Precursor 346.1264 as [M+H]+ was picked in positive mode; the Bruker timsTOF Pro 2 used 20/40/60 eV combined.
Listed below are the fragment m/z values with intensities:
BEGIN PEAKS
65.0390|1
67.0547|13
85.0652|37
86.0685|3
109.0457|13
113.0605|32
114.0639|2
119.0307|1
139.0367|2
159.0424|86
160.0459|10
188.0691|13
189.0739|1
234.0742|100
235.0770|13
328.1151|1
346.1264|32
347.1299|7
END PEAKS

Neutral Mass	345.1188
Formula	C16H18F3NO4
Smiles	O=C(O)CN(Cc1ccc(C(F)(F)F)cc1)C(=O)C1CCCOC1
